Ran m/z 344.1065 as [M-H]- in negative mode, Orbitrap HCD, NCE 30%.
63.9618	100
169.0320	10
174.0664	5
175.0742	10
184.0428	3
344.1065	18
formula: C17H19N3O3S
fragments: 175.0742 C9H9N3O-; 169.0320 C8H9O2S-; 63.9618 O2S-
smiles: Cc1cccc(CS(=O)(=O)NCc2ccc(-c3ccnn3C)o2)c1
